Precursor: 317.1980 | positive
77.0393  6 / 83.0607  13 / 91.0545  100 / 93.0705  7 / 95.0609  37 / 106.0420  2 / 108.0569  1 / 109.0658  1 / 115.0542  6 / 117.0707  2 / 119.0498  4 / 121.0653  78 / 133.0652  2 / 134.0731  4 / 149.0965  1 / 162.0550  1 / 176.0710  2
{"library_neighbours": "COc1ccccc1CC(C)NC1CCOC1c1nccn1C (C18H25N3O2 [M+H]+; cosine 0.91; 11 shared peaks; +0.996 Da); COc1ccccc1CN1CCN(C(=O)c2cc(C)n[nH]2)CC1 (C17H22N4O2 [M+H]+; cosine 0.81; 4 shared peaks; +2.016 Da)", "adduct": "[M+H]+", "formula": "C17H24N4O2", "diagnostic_ions": "91.0545 = benzyl/tropylium; 77.0393 = phenyl", "smiles": "COc1ccccc1CC(C)N(C)C(=O)NCc1cnn(C)c1", "name": "1-[1-(2-methoxyphenyl)propan-2-yl]-1-methyl-3-[(1-methyl-1H-pyrazol-4-yl)methyl]urea", "instrument": "Bruker timsTOF Pro 2", "collision_energy": "60 eV", "ccs": "174.6"}
